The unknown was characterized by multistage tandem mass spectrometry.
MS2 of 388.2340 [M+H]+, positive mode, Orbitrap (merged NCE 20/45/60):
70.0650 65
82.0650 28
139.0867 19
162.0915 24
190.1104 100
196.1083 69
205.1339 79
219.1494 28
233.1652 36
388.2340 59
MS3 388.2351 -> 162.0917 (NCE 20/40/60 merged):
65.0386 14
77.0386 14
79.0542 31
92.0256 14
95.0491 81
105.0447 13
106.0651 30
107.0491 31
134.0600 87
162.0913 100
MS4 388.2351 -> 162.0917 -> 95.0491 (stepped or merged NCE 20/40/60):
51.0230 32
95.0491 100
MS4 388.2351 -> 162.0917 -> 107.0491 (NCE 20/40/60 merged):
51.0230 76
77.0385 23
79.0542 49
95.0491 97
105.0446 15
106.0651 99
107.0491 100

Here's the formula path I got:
C20H30N5O3+ -(C10H18N4O2)-> C10H12NO+ -(C4H5N)-> C6H7O+
C20H30N5O3+ -(C10H18N4O2)-> C10H12NO+ -(C3H5N)-> C7H7O+
{"formula": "C20H29N5O3", "class": "Piperazines", "name": "urapidil", "smiles": "C(CNc1cc(=O)n(C)c(=O)n1C)CN1CCN(c2ccccc2OC)CC1"}
